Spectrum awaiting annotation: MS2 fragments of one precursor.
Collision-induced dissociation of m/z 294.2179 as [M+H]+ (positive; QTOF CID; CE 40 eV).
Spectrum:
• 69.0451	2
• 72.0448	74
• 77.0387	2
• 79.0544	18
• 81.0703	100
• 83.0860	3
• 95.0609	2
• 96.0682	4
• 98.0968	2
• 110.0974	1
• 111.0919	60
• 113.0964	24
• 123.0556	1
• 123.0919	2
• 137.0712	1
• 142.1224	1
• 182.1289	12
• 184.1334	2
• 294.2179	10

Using [M+H]+, the arithmetic 294.2179 - 1.0073 gives 293.2106 Da for M.
There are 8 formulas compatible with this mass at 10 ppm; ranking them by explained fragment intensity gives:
C16H27N3O2 +1.0 ppm, 100%
C9H27N9S -1.3 ppm, 88%
C9H24FN9O +6.3 ppm, 88%
C14H26F3N3 +9.3 ppm, 66%
best_formula=C16H27N3O2 ppm_error=+1.0 rdbe=5
Fragment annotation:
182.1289 C9H16N3O+, loss of C7H12O
113.0964 C7H13O+, loss of C9H15N3O
111.0919 C6H11N2+, loss of C10H17NO2
96.0682 C5H8N2+, loss of C11H20NO2
81.0703 C6H9+, loss of C10H19N3O2
79.0544 C6H7+, loss of C10H21N3O2
72.0448 C3H6NO+, loss of C13H22N2O
Fragmentation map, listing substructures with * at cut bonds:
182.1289 *NC(=O)CCn1ccnc1C(C)C
113.0964 *C1(COC)CCCC1
111.0919 *n1ccnc1C(C)C
81.0703 *CC1(*)CCCC1
These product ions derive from COCC1(NC(=O)CCn2ccnc2C(C)C)CCCC1, molecular formula C16H27N3O2.
